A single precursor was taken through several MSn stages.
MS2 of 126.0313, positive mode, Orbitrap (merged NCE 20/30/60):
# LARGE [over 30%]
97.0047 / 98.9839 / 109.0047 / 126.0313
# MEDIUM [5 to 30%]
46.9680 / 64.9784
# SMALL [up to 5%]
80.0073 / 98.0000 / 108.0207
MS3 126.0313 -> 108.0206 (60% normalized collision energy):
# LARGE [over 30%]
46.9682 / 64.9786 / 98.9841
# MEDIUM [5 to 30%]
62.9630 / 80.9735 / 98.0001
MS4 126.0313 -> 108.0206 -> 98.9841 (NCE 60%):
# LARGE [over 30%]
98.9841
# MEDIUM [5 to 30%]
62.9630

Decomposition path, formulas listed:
C2H9NO3P+ -(H2O)-> C2H7NO2P+
Question: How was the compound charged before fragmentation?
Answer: [M+H]+
Question: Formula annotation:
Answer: C2H8NO3P
Question: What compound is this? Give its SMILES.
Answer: NCCP(=O)(O)O
Question: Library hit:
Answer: (2-Aminoethyl)phosphonic acid
Question: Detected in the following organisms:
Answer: Homo sapiens, Euphausia superba
